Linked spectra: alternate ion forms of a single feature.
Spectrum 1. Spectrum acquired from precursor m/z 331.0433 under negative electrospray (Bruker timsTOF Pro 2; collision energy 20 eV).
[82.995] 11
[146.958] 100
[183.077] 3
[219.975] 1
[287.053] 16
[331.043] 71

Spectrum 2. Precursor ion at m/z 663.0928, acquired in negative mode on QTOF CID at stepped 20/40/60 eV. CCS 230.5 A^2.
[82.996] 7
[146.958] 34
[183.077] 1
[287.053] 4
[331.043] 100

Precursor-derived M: 332.0506 from 331.0433 as [M-H]-; 332.0500 from 663.0928 as [2M-H]-.
Which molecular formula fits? C12H16N2O5S2
Top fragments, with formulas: from the [M-H]- precursor, 287.053 C11H15N2O3S2-, 183.077 C8H11N2O3-, 146.958 C4H3O2S2-, 82.995 C4H3S-
Can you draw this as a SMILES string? O=C(O)C1CCCN(C(=O)CNS(=O)(=O)c2cccs2)C1
Compound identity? 1-[2-(thiophene-2-sulfonamido)acetyl]piperidine-3-carboxylic acid
